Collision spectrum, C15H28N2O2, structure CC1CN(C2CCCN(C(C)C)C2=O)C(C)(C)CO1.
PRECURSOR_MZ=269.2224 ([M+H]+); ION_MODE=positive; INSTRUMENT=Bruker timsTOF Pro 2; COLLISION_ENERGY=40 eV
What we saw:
mz[70.066] = 25 <C4H8N+>
mz[108.081] = 3 <C7H10N+>
mz[110.097] = 59 <C7H12N+>
mz[112.113] = 100 <C7H14N+>
mz[122.097] = 2 <C8H12N+>
mz[126.092] = 10 <C7H12NO+>
mz[141.115] = 3 <C8H15NO+>
mz[153.139] = 13 <C9H17N2+>
mz[155.118] = 3 <C8H15N2O+>
mz[167.155] = 5 <C10H19N2+>
mz[182.155] = 5 <C11H20NO+>
mz[197.166] = 15 <C11H21N2O+>
